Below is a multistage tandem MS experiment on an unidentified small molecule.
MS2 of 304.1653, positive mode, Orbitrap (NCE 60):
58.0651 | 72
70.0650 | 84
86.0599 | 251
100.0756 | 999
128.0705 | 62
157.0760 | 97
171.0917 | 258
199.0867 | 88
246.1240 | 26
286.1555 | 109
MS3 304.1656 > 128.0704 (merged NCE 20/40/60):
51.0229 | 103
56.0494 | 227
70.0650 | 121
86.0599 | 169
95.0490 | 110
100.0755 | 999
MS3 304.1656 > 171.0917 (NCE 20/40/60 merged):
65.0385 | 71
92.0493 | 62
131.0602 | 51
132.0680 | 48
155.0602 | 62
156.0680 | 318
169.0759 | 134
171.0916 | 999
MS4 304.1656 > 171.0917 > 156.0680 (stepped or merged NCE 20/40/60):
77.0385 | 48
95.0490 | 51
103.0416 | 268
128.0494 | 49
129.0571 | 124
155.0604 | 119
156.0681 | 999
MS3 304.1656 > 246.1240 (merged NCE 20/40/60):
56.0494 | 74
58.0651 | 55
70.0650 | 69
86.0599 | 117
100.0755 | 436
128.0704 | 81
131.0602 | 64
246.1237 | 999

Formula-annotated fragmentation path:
C16H22N3O3+ -(C10H12N2O)-> C6H10NO2+
C16H22N3O3+ -(C5H11NO3)-> C11H11N2+ -(CH3)-> C10H8N2+
C16H22N3O3+ -(C3H6O)-> C13H16N3O2+
1. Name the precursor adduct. [M+H]+
2. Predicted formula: C16H21N3O3
3. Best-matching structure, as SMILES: O1CCN(C(=O)Cn2c(C(O)CC)nc3ccccc32)CC1
4. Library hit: 2-[2-(1-hydroxypropyl)-1H-benzimidazol-1-yl]-1-(morpholin-4-yl)ethanone
